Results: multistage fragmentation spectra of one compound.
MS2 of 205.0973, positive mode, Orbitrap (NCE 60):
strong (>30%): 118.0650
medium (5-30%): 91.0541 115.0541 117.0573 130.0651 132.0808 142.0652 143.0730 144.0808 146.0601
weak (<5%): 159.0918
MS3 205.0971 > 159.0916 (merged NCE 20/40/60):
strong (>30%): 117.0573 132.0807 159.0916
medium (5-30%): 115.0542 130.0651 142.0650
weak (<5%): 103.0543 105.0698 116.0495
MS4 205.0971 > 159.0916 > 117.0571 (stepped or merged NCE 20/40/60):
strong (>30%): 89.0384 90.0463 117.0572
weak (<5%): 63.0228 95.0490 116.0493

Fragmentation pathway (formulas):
C11H13N2O2+ -(CH2O2)-> C10H11N2+ -(C2H4N)-> C8H7N+
{"adduct": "[M+H]+", "formula": "C11H12N2O2", "name": "tryptophan", "smiles": "c1[nH]c2ccccc2c1CC(N)C(=O)O"}
